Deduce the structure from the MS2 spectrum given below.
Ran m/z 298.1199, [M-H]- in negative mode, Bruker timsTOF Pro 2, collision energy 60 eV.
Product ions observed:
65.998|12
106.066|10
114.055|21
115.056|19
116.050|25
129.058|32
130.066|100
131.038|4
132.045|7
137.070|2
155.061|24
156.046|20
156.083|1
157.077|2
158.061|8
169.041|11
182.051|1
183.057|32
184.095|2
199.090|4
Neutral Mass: 299.1270
Precursor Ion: C16H16N3O3-
Fragments: 183.057 C11H7N2O-, 156.046 C10H6NO-, 155.061 C10H7N2-, 114.055 C5H8NO2-, 65.998 C3NO-
Formula: C16H17N3O3
Rdbe: 10
Groups: carboxylic acid, amide, benzene ring, pyrrolidine, pyrazole
Smiles: Cc1ccccc1-n1cc(C(=O)N2CCCC2C(=O)O)cn1
